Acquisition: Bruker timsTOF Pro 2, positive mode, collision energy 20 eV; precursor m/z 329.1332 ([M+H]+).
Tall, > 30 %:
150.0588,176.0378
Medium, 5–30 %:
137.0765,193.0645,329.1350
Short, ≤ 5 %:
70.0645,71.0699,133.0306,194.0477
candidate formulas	C15H21FN2O3S (+0.7 ppm), C15H19ClF2N4 (-2.2 ppm), C9H22FN6O2PS (+3.9 ppm); 58 CHNOPSFCl formulas within 10 ppm
formula	C15H21FN2O3S
smiles	Cc1ccc(C(C)NC(=O)N2CCC(S(C)(=O)=O)C2)cc1F
name	N-[1-(3-fluoro-4-methylphenyl)ethyl]-3-methanesulfonylpyrrolidine-1-carboxamide
